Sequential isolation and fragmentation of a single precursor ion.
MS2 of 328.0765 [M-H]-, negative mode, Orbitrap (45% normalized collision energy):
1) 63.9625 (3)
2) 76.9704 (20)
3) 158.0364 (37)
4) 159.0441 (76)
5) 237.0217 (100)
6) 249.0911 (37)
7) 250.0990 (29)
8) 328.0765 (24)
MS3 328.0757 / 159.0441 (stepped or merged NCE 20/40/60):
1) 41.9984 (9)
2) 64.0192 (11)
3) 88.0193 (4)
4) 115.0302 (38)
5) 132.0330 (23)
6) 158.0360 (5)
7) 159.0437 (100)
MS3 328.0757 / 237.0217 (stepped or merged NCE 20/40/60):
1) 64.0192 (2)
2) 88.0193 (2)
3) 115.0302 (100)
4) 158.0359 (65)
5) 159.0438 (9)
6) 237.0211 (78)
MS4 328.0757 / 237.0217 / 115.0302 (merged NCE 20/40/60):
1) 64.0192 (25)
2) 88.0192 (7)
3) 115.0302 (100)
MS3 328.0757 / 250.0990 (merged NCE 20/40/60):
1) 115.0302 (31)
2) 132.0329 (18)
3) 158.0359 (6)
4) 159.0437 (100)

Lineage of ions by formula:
C16H14N3O3S-, minus C8H9O2S gives C8H5N3O-
C16H14N3O3S-, minus C7H7 gives C9H7N3O3S-, minus C2H4NO3S gives C7H3N2-
C16H14N3O3S-, minus CH2O2S gives C15H12N3O-
FORMULA	C16H15N3O3S
SMILES	CS(=O)(=O)Nc1ccc2ncn(Cc3ccccc3)c(=O)c2c1
